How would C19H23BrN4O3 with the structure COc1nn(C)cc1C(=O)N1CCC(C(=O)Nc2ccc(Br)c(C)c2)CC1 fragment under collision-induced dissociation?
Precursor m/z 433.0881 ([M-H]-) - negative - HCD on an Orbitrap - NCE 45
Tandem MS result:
(41.9980 19)
(78.9182 67)
(183.9757 100)
